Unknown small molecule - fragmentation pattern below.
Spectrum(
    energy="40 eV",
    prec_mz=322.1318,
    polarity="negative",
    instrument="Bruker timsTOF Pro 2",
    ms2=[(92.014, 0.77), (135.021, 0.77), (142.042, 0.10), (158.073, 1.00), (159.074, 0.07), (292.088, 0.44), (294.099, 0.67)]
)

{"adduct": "[M-H]-", "formula": "C17H17N5O2", "rdbe": "12", "groups": "amide; pyridine; pyrazole", "smiles": "Cn1cc(-c2cncc(C(=O)Nc3cccc(OCC)n3)c2)cn1"}
